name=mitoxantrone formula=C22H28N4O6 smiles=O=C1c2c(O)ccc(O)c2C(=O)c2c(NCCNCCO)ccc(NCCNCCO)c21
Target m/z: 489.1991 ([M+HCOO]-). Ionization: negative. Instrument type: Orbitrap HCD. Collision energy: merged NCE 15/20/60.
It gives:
44.9978  0.032
254.0450  0.135 (C14H8NO4-)
255.0529  0.032
263.0455  0.026 (C15H7N2O3-)
264.0531  0.162
276.0529  0.086
277.0610  0.130 (C16H9N2O3-)
278.0686  0.047
279.0766  0.041 (C16H11N2O3-)
281.0569  0.052 (C15H9N2O4-)
282.0648  0.021 (C15H10N2O4-)
291.0765  0.050 (C17H11N2O3-)
295.0714  0.912 (C16H11N2O4-)
342.1208  0.101
352.1289  0.083 (C19H18N3O4-)
369.1319  0.020
370.1396  0.131 (C19H20N3O5-)
383.1476  0.149
443.1922  1.000 (C22H27N4O6-)
